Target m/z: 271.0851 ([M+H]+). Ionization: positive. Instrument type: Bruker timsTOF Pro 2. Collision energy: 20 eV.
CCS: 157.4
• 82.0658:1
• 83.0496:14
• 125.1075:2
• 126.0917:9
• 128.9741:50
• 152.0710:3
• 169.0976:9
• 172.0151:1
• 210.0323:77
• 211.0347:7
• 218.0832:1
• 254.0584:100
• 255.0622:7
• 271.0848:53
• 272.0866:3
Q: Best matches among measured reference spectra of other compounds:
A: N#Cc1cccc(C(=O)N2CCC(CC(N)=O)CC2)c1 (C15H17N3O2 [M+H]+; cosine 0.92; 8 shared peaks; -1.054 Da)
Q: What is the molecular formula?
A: C12H15ClN2O3
Q: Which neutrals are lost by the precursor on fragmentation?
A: H3N (ammonia) to 254.0584
Q: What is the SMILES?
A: NC(=O)CC1CCN(C(=O)c2ccc(Cl)o2)CC1
Q: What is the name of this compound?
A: 2-[1-(5-chlorofuran-2-carbonyl)piperidin-4-yl]acetamide
